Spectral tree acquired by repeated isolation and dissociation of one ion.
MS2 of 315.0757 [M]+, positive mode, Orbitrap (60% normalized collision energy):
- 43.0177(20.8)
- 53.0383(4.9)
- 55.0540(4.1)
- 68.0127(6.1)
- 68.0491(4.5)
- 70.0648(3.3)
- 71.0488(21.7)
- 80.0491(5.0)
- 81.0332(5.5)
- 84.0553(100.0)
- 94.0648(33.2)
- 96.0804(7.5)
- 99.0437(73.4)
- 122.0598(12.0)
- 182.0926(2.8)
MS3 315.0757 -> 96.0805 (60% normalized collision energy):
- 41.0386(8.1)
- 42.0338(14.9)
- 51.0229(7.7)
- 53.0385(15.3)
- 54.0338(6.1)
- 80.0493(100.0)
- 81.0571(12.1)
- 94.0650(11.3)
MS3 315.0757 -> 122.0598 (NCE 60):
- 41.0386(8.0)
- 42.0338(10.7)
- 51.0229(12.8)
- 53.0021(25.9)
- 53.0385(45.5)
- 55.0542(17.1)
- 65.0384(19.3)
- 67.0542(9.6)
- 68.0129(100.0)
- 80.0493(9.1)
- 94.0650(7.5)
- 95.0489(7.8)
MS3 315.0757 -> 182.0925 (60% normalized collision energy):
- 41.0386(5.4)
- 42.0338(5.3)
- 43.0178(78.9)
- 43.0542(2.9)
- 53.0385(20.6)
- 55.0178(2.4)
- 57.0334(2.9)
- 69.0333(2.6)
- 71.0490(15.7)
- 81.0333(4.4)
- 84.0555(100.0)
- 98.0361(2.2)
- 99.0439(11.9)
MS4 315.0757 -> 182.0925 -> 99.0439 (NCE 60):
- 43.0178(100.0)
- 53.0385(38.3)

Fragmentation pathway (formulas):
C11H15N4O5S+ -(C4H7N3O4S)-> C7H8NO+
C11H15N4O5S+ -(C3H3NO3S)-> C8H12N3O2+ -(C3H5N3)-> C5H7O2+
Which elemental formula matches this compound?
C11H15N4O5S+
Best-matching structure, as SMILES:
C1(=O)CC2N1C(C(=O)O)C(C)(Cn1cc[n+](C)n1)S2(=O)=O
